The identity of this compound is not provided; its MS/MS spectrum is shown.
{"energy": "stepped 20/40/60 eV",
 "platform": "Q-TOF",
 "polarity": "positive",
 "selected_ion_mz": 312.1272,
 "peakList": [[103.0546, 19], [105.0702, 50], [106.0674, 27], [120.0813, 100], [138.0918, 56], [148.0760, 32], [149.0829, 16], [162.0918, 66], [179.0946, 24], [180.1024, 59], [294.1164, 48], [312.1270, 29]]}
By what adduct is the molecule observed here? [M+H]+
Molecular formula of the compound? C15H21NO4S
Identify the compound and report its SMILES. O=C(CS(=O)(=O)C1CCCC1)Nc1ccc(CCO)cc1
